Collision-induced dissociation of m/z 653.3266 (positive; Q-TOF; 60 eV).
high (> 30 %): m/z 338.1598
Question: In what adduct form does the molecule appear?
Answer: [2M+Na]+
Question: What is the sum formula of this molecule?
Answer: C16H21N5O2
Question: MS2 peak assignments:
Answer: 338.1598 C16H21N5NaO2+
